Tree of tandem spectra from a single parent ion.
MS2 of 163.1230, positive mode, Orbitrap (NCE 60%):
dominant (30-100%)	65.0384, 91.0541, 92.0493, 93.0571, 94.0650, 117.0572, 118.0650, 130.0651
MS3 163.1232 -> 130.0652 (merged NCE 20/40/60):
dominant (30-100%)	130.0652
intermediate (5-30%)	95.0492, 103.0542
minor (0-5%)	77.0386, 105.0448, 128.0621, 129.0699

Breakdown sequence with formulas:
C10H15N2+ -(CH7N)-> C9H8N+
ADDUCT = [M+H]+
FORMULA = C10H14N2
NAME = 3-(piperidin-2-yl)pyridine
SMILES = c1cncc(C2CCCCN2)c1
